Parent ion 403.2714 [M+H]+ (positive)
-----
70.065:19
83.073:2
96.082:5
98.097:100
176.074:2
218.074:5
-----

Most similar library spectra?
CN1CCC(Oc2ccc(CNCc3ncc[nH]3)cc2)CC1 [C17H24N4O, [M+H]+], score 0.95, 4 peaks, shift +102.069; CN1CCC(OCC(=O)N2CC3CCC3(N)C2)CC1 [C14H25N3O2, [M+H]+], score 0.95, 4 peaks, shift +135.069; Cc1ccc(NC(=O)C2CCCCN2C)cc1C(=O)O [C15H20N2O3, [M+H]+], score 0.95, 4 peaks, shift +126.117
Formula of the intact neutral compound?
C22H34N4O3
Which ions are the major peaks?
98.097 C6H12N+; 96.082 C6H10N+; 70.065 C4H8N+
2D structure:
Cc1ccc(NC(=O)COC2CCN(C)CC2)cc1NC(=O)CN1CCCCC1
Instrument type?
Bruker timsTOF Pro 2
Which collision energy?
60 eV
CCS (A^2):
204.9
